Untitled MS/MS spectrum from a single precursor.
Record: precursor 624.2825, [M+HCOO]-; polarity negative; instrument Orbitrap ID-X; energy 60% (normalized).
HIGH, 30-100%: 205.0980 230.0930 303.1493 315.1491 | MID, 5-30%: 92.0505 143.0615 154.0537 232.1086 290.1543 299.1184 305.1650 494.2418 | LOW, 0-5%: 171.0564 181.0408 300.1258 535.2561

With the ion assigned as [M+HCOO]-, the free molecule has mass 624.2825 - 44.9982 = 579.2843.
Candidates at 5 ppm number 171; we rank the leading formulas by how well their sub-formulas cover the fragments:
C34H37N5O4 -0.4 ppm, 100%
C25H39FN9O4P -0.6 ppm, 100%
C32H39F2N5OS -0.1 ppm, 99%
C29H38ClN9O2 +1.0 ppm, 99%
Candidate C34H37N5O4 preferred (-0.4 ppm, RDBE 19); candidates such as C25H39FN9O4P achieve the same coverage only with more heteroatom kinds.
Assigned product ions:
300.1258 C18H14N5-, loss of C17H24O6
230.0930 C12H12N3O2-, loss of C23H26N2O4
205.0980 C11H13N2O2-, loss of C24H25N3O4
171.0564 C10H7N2O-, loss of C25H31N3O5
154.0537 C10H6N2-, loss of C25H32N3O6
143.0615 C9H7N2-, loss of C26H31N3O6
92.0505 C6H6N-, loss of C29H32N4O6
Predicted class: Benzene and substituted derivatives / Anilides
With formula C34H37N5O4, the structure that explains the spectrum is Cc1c(NC(=O)c2ccc(C(C)(C)C)cc2)cccc1-c1cn(C)c(=O)c(Nc2ccc(C(=O)N3CCOCC3)cc2)n1.
